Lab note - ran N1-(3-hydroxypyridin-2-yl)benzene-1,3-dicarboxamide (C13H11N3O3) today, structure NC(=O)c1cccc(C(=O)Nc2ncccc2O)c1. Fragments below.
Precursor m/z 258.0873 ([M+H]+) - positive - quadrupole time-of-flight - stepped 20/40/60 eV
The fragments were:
#mz	Rel. Int.
258.088	72
242.064	6
241.065	40
240.077	46
148.040	100
120.045	30
112.040	9
103.018	38
94.029	14
92.050	48
75.023	33
74.015	3
65.039	9
CCS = 159.4
